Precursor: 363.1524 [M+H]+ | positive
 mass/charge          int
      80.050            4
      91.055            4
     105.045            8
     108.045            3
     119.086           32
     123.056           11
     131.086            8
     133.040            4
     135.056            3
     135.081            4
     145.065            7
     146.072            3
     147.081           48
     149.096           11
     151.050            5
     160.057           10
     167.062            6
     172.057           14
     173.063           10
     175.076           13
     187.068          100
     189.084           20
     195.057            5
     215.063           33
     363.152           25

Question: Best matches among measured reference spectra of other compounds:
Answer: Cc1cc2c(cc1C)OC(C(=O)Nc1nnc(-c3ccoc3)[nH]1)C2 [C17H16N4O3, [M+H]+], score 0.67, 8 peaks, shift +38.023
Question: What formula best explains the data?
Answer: C19H20F2N2O3
Question: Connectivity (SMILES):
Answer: Cc1cc2c(cc1C)OC(C(=O)NCc1ccnc(OCC(F)F)c1)C2
Question: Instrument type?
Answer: Bruker timsTOF Pro 2
Question: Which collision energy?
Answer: 40 eV
Question: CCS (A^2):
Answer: 182.1
